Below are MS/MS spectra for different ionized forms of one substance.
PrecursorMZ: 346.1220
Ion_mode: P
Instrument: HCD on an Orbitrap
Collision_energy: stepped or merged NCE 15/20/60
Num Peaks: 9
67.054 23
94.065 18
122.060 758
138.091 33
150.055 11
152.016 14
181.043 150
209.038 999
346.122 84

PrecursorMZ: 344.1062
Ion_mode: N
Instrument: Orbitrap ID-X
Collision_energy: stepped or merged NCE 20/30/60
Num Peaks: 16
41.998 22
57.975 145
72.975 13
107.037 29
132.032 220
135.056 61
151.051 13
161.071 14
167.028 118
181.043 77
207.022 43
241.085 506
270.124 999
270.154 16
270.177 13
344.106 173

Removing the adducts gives 345.1147 from 346.1220 as [M+H]+, 345.1135 from 344.1062 as [M-H]-.
formula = C17H19N3O3S
fragments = from the [M-H]- precursor, 207.022 C9H7N2O2S-, 181.043 C8H9N2OS-, 167.028 C7H7N2OS-, 135.056 C7H7N2O-, 57.975 CNS-
smiles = CCOc1ccc(NC(=O)CSc2nc(=O)c3c([nH]2)CCC3)cc1
